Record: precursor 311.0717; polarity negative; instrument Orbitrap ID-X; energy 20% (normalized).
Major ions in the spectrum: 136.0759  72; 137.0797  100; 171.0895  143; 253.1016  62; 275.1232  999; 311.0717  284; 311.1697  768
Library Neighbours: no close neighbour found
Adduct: [M-H]-
Candidate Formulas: C10H14F6O4 (-2.1 ppm), C10H18Cl2F4N2 (+2.1 ppm), C16H13ClN4O (+3.8 ppm); 34 CHNOPSFCl formulas within 5 ppm
Formula: C16H13ClN4O
Smiles: Cn1cc(C(=O)Nc2ccncc2)c(-c2ccccc2Cl)n1
